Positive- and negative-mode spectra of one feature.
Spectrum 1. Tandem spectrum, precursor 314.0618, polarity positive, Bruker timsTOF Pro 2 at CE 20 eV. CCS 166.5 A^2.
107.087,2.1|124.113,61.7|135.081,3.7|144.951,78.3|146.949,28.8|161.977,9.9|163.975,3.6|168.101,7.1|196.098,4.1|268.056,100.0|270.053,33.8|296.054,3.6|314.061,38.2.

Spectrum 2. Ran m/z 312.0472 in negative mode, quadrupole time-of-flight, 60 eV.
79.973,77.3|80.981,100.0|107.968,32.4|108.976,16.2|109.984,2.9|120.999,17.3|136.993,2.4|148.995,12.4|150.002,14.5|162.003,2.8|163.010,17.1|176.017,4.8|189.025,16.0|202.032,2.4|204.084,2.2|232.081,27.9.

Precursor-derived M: 313.0545 from 314.0618 as [M+H]+, 313.0545 from 312.0472 as [M-H]-.
Formula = C14H16ClNO3S
Fragments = from the [M+H]+ precursor, 268.056 C13H15ClNOS+; 168.101 C9H14NO2+; 161.977 C5H5ClNOS+; 144.951 C5H2ClOS+; 124.113 C8H14N+
Name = 1-(5-chlorothiophene-2-carbonyl)-octahydro-1H-indole-2-carboxylic acid
Smiles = O=C(O)C1CC2CCCCC2N1C(=O)c1ccc(Cl)s1
